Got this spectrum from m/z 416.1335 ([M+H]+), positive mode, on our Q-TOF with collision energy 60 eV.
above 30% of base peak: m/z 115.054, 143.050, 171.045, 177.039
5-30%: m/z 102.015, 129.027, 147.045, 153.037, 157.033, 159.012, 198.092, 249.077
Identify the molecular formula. C20H16F3N5O2. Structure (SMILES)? CC1=C(C(=O)Nc2ccccc2)C(c2cccc(O)c2)n2nc(C(F)(F)F)nc2N1.
